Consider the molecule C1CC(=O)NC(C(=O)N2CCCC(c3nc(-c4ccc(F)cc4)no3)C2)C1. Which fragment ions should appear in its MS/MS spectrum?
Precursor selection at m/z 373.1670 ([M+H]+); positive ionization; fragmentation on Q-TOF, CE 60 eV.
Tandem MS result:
{70.0654, 12 / 82.0653, 4 / 84.0810, 66 / 98.0606, 100 / 112.0766, 6 / 163.0871, 2}
